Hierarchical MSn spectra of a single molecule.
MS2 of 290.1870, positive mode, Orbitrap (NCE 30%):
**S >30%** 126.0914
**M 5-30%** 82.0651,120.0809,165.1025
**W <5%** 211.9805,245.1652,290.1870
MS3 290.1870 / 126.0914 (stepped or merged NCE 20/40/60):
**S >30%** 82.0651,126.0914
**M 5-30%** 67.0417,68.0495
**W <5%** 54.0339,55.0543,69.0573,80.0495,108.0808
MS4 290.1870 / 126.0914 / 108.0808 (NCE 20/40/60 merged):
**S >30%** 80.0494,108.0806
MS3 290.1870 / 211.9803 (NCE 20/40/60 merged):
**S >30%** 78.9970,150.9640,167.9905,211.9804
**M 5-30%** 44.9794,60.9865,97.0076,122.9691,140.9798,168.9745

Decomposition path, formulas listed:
C16H24N3O2+, minus C9H12N2O gives C7H12NO+, minus H2O gives C7H10N+
Q: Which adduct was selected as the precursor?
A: [M+H]+
Q: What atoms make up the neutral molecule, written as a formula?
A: C16H23N3O2
Q: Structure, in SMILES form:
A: NC(=O)C(Cc1ccccc1)NC(=O)CCC1CCNC1
